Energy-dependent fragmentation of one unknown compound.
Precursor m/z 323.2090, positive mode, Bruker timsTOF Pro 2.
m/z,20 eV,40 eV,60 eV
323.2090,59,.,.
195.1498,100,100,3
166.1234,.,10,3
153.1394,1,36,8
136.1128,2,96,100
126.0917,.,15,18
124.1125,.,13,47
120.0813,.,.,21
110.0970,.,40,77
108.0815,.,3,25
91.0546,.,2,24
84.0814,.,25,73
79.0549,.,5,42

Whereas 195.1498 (C11H19N2O+) is the most intense fragment under gentle conditions, 136.1128 (C9H14N+) prevails under harsh ones.
What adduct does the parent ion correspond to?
[M+H]+
Can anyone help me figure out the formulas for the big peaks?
195.1498 C11H19N2O+; 153.1394 C9H17N2+; 136.1128 C9H14N+; 126.0917 C7H12NO+; 124.1125 C8H14N+; 120.0813 C8H10N+; 110.0970 C7H12N+; 108.0815 C7H10N+
Formula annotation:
C16H26N4O3
SMILES:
COCCc1noc(CN2CCCC2C2CCCN2C(C)=O)n1
